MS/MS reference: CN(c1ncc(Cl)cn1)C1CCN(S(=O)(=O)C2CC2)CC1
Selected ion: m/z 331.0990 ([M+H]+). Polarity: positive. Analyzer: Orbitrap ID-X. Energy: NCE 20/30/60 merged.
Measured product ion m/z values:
abundant, 30-100%	134.0268 [C4H8NO2S+] / 188.0740 [C8H14NO2S+] / 331.0993 [C13H20ClN4O2S+]
less abundant, 5-30%	41.0384 [C3H5+] / 55.0540 [C4H7+] / 82.0648 [C5H8N+] / 84.0804 [C5H10N+] / 105.0001 [C3H5O2S+] / 124.1119 / 144.0321 [C5H7ClN3+]
low abundance, 0-5%	68.0491 [C4H6N+] / 83.0727 [C5H9N+] / 96.0805 [C6H10N+]
